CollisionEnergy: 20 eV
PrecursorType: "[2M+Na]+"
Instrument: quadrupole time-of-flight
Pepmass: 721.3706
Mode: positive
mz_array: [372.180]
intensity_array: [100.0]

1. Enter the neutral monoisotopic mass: 349.1903
2. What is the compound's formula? C20H23N5O
3. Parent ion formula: C40H46N10NaO2+
